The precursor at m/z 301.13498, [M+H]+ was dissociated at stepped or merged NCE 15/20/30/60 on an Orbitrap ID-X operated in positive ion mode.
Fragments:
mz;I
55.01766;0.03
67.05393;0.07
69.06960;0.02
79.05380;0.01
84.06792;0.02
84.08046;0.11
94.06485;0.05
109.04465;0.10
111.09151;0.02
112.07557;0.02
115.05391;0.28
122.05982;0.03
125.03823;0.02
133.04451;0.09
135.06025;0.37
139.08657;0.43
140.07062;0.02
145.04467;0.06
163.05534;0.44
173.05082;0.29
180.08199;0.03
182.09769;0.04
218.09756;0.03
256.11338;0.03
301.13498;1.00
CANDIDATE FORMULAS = C8H19F2N6O2P (+0.6 ppm), C17H17FN2O2 (+1.0 ppm), C9H21FN4O4S (+3.2 ppm), C12H18ClFN6 (+3.8 ppm), C20H16N2O (+4.8 ppm); 18 CHNOPSFCl formulas within 5 ppm
FORMULA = C17H17FN2O2
RDBE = 10
NAME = 2-(4-fluorophenyl)-N-(4,5,6,7-tetrahydro-1,2-benzoxazol-3-yl)cyclopropane-1-carboxamide
SMILES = O=C(Nc1noc2c1CCCC2)C1CC1c1ccc(F)cc1
